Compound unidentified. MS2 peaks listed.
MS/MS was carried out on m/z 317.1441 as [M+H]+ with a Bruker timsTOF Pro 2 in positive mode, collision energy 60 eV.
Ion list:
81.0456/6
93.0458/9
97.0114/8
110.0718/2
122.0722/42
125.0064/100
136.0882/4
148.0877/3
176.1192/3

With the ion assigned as [M+H]+, the free molecule has mass 317.1441 - 1.0073 = 316.1368.
Accurate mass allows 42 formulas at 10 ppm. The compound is C16H20N4OS (+3.3 ppm, 9 rings plus double bonds).
Peak-by-peak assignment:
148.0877 C8H10N3+, loss of C8H11NOS
136.0882 C7H10N3+, loss of C9H11NOS
125.0064 C6H5OS+, loss of C10H16N4
122.0722 C6H8N3+, loss of C10H13NOS
97.0114 C5H5S+, loss of C11H16N4O
93.0458 C5H5N2+, loss of C11H16N2OS
81.0456 C4H5N2+, loss of C12H16N2OS
Solution: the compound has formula C16H20N4OS and SMILES C1CN(c2ccnc(C)n2)CCC1NC(=O)c1ccc(C)s1.
